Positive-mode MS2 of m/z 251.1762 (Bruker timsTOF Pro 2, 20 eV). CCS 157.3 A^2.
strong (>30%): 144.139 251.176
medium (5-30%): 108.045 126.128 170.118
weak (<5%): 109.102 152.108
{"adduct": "[M+H]+", "candidate_formulas": "C14H22N2O2 (+3.2 ppm), C12H27O3P (-3.4 ppm), C7H19FN8O (+9.3 ppm); 7 CHNOPSFCl formulas within 10 ppm", "formula": "C14H22N2O2", "groups": "amide, alcohol, pyrrolidine", "smiles": "Cc1cc[nH]c1C(=O)N1CCC(CO)(C(C)C)C1"}
